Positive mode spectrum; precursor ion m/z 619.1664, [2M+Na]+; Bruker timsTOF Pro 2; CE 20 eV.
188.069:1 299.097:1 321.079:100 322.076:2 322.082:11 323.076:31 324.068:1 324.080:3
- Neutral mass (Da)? 298.0884
- Suggest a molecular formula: C14H16ClFN2O2
- State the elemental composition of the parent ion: C28H32Cl2F2N4NaO4+
